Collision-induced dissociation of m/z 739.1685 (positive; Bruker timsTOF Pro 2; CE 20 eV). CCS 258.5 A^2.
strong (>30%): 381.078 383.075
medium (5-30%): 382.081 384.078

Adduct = [2M+Na]+
Formula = C19H16ClFN2O2
Precursor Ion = C38H32Cl2F2N4NaO4+
Rdbe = 12
